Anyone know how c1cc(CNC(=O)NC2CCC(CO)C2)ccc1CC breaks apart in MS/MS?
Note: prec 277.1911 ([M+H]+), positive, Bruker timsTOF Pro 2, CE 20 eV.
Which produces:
Dominant, > 30 %: 116.107 [C6H14NO+]
Intermediate, 5–30 %: 81.070 [C6H9+],119.086 [C9H11+],277.192 [C16H25N2O2+]
Minor, ≤ 5 %: 179.118 [C10H15N2O+]
CCS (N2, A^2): 171.2
